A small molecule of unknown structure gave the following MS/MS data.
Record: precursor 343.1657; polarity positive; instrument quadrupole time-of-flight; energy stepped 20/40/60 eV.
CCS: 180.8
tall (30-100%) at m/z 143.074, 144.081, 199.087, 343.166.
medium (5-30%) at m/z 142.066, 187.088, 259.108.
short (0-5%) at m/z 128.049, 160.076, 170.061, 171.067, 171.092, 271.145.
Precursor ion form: [M+H]+
What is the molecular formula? C19H22N2O4
Structure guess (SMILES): c12ccccc1nc(C)cc2C(=O)N(CCC(=O)O)C1CCOCC1
